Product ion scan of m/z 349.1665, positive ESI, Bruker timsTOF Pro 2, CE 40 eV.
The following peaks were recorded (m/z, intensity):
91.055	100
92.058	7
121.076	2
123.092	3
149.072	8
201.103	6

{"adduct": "[M+H]+", "precursor_ion": "C20H21N4O2+", "fragments": "201.103 C12H13N2O+; 149.072 C8H9N2O+; 91.055 C7H7+", "formula": "C20H20N4O2", "rdbe": "13", "smiles": "CC(NC(=O)Nc1cccn(Cc2ccccc2)c1=O)c1ccncc1", "name": "3-(1-benzyl-2-oxo-1,2-dihydropyridin-3-yl)-1-[1-(pyridin-4-yl)ethyl]urea"}
